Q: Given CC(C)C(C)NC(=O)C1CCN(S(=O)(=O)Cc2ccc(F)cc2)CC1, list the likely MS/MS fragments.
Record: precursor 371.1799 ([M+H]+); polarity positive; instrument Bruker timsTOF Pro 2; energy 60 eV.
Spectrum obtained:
82.065 5 C5H8N+
83.029 11
109.046 100 C7H6F+
112.022 9
Ion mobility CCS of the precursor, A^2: 186.2
